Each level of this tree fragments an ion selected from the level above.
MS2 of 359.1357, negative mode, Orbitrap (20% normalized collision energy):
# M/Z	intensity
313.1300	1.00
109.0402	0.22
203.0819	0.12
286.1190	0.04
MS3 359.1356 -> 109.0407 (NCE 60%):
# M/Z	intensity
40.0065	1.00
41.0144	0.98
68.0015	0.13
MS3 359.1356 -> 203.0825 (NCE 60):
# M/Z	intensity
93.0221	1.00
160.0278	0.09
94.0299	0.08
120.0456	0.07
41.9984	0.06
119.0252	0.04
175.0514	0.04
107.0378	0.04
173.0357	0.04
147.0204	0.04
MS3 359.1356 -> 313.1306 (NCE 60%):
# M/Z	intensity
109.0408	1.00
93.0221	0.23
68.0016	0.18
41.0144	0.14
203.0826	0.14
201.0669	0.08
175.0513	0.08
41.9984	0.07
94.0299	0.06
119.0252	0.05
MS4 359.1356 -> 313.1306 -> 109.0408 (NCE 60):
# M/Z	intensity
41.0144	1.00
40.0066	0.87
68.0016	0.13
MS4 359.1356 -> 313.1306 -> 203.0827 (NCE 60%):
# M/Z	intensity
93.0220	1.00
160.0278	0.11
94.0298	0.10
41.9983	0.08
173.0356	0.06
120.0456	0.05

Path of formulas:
C17H19N4O5- -(C12H14N2O4)-> C5H5N2O-
C17H19N4O5- -(C6H8N2O3)-> C11H11N2O2-
C17H19N4O5- -(CH2O2)-> C16H17N4O3- -(C11H12N2O2)-> C5H5N2O-
C17H19N4O5- -(CH2O2)-> C16H17N4O3- -(C5H6N2O)-> C11H11N2O2-
Adduct: [M+HCOO]-
Formula: C16H18N4O3
Smiles: O=C(c1cncc(O)c1)N1CCCCC1c1noc(C2CC2)n1
